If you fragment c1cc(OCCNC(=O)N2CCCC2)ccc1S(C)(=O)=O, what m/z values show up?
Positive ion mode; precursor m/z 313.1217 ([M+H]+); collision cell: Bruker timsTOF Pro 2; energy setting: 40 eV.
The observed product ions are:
strong (>30%): 98.0606 [C5H8NO+] 141.1033 [C7H13N2O+]
medium (5-30%): 72.0810 [C4H10N+]
weak (<5%): 70.0649 [C4H8N+]
